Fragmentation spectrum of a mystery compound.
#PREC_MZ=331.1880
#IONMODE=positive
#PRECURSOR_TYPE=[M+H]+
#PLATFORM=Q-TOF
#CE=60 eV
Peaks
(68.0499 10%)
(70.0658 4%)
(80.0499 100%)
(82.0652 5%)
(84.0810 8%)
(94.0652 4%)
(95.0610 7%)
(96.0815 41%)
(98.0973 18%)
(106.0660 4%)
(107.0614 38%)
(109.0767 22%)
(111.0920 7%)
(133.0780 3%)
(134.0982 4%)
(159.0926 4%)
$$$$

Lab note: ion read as [M+H]+, so M = 331.1880 - 1.0073 = 330.1807 Da.
Entry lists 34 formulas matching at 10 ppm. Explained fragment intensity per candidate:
C16H22N6O2 +0.9 ppm, 100%
C13H23FN6O3 -2.6 ppm, 98%
C11H23ClN10 +3.5 ppm, 98%
C14H21F3N6 +8.3 ppm, 100%
Tie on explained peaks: C16H22N6O2 vs C14H21F3N6. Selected C16H22N6O2 at +0.9 ppm, RDBE 9.
Diagnostic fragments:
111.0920 C6H11N2+, loss of C10H12N4O2
109.0767 C6H9N2+, loss of C10H14N4O2
107.0614 C6H7N2+, loss of C10H16N4O2
98.0973 C6H12N+, loss of C10H11N5O2
96.0815 C6H10N+, loss of C10H13N5O2
95.0610 C5H7N2+, loss of C11H16N4O2
84.0810 C5H10N+, loss of C11H13N5O2
80.0499 C5H6N+, loss of C11H17N5O2
68.0499 C4H6N+, loss of C12H17N5O2
Fragment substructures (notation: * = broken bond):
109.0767 *Cc1cnc(C)nc1
107.0614 *Cc1cnc(C)nc1
95.0610 *c1cnc(C)nc1
Formula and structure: C16H22N6O2; Cc1ncc(CNC2CCCCN(Cc3nc(C)no3)C2=O)cn1
